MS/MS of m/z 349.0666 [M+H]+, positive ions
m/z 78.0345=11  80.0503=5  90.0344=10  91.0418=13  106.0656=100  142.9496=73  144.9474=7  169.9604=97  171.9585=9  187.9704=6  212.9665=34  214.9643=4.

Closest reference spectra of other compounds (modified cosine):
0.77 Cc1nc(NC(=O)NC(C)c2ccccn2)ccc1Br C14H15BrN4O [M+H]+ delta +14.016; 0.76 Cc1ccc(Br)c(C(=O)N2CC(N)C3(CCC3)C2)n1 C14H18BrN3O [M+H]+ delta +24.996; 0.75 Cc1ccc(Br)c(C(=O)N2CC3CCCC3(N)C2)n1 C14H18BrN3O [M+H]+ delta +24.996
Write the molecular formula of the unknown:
C15H17BrN4O
Annotated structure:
Cc1nc(NC(=O)N(C)C(C)c2ccccn2)ccc1Br
MS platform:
Bruker timsTOF Pro 2
Collision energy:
60 eV
Collision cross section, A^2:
170.4
